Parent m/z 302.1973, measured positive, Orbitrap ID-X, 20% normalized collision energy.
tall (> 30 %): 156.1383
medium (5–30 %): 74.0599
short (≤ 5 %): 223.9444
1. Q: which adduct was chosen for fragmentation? [M+H]+
2. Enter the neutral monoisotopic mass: 301.1903
3. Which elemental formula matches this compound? C16H23N5O
4. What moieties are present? alcohol; tertiary amine; benzene ring
5. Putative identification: 2-{cyclohexyl[(1-phenyl-1H-1,2,3,4-tetrazol-5-yl)methyl]amino}ethan-1-ol
6. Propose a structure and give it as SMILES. OCCN(Cc1nnnn1-c1ccccc1)C1CCCCC1
